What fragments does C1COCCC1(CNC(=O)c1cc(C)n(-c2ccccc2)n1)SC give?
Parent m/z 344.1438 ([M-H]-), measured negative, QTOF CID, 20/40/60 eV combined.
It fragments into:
> 30 %: 116.051 | 5–30 %: 157.077 [C10H9N2-]; 296.142 [C17H18N3O2-]; 344.145 [C18H22N3O2S-]
